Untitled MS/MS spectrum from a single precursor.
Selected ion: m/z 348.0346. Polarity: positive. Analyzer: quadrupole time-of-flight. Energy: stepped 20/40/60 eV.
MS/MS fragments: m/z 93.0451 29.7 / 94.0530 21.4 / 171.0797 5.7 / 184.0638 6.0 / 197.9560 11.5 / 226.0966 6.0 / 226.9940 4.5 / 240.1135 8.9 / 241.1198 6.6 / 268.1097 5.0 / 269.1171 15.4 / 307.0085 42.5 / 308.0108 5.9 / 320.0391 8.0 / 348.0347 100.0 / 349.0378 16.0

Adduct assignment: [M+H]+. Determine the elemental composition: C15H14BrN3O2. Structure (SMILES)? Cc1nccc(C(=O)N2CC(C)Oc3ccc(Br)cc32)n1.
